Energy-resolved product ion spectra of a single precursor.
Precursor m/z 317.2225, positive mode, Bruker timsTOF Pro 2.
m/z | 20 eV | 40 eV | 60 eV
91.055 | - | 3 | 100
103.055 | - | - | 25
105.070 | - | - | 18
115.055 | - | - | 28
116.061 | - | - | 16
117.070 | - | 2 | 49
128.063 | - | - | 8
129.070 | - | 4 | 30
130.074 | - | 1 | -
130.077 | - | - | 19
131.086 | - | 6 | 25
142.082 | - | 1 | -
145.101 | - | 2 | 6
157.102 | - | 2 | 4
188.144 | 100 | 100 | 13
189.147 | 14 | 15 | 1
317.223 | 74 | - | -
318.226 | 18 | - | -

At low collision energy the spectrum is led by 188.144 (C13H18N+); at high energy, 91.055 (C7H7+) takes over.
Q: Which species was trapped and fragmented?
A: [M+H]+
Q: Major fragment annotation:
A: 188.144 C13H18N+, 131.086 C10H11+, 130.077 C10H10+, 129.070 C10H9+, 117.070 C9H9+, 116.061 C9H8+, 115.055 C9H7+, 105.070 C8H9+
Q: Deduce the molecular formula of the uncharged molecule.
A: C19H28N2O2
Q: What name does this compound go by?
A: 1-(morpholin-4-yl)-3-(4-phenylazepan-1-yl)propan-1-one
Q: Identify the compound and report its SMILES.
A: O=C(CCN1CCCC(c2ccccc2)CC1)N1CCOCC1
